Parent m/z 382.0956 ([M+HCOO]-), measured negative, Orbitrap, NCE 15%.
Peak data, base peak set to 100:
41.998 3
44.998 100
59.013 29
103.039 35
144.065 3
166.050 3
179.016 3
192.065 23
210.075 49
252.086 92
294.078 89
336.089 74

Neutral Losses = CH2O2 (formic acid from the adduct) to 336.089
Formula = C16H19NO5S
Name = 1-((2-(furan-2-yl)-2-hydroxy-2-(thiophen-2-yl)ethyl)amino)-2-methyl-1-oxopropan-2-yl acetate
Smiles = CC(=O)OC(C)(C)C(=O)NCC(O)(c1ccco1)c1cccs1
